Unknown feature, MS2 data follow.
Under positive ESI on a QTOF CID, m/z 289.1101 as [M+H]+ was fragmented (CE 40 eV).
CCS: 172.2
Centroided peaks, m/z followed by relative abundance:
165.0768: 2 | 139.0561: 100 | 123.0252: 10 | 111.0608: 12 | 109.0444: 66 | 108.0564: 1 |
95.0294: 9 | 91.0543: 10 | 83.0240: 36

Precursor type [M+H]+; M(neutral) = 289.1101 - 1.0073 = 288.1028 Da.
Elemental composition C14H13FN4O2 (+2.0 ppm, RDBE 10), picked from 37 formulas within 10 ppm.
MS2 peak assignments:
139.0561 C8H8FO+, loss of C6H6N4O
123.0252 C7H4FO+, loss of C7H10N4O
111.0608 C7H8F+, loss of C7H6N4O2
109.0444 C7H6F+, loss of C7H8N4O2; fluorobenzyl
95.0294 C6H4F+, loss of C8H10N4O2
91.0543 C7H7+, loss of C7H7FN4O2; benzyl/tropylium
83.0240 C3H3N2O+, loss of C11H11FN2O
Fragment-to-structure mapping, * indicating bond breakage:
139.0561 *C(OC)c1ccc(F)cc1
123.0252 *OC(*)c1ccc(F)cc1
111.0608 *C(*)c1ccc(F)cc1
109.0444 *C(*)c1ccc(F)cc1
Match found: C14H13FN4O2 / COC(c1ccc(F)cc1)c1noc(-c2ccnn2C)n1
